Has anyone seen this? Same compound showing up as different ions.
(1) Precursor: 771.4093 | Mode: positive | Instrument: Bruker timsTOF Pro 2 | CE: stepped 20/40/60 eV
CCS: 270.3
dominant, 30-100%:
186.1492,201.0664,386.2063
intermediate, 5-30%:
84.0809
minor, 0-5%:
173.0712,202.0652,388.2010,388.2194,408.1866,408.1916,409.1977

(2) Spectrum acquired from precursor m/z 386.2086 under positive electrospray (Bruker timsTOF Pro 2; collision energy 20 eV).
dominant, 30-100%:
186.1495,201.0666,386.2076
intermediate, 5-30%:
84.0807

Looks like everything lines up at 385.2010 from 771.4093 as [2M+H]+, 385.2013 from 386.2086 as [M+H]+ neutral.
- Anyone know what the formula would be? C21H27N3O4
- Product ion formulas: from the [M+H]+ precursor, 201.0666 C11H9N2O2+; 186.1495 C10H20NO2+; 84.0807 C5H10N+
- Proposed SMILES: C(OC1CCN(C(=O)CCc2nc3ccccc3c(=O)[nH]2)CC1)C1CCCO1
- Molecule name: 2-(3-oxo-3-{4-[(oxolan-2-yl)methoxy]piperidin-1-yl}propyl)-3,4-dihydroquinazolin-4-one
